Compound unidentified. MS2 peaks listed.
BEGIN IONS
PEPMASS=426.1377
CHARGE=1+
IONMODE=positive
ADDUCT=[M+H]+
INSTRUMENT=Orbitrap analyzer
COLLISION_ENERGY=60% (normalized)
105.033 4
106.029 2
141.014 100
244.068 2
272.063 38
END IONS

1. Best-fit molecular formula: C21H17F2N5O3
2. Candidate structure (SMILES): CC(C)c1cc(=O)nc(-n2nc(-c3ccco3)cc2NC(=O)c2ccc(F)cc2F)[nH]1
